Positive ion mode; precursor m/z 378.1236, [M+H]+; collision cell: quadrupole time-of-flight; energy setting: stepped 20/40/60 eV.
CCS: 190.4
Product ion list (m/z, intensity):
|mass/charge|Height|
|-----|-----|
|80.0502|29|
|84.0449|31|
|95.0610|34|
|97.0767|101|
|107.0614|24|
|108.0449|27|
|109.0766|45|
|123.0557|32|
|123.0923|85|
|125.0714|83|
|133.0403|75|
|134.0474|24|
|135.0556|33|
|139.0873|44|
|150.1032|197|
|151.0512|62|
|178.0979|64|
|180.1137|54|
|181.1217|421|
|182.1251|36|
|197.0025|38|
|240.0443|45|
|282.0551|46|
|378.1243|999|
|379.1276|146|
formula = C16H19N5O4S
smiles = CCn1cc(C2CN(S(=O)(=O)c3cnc4onc(C)c4c3)CCO2)cn1
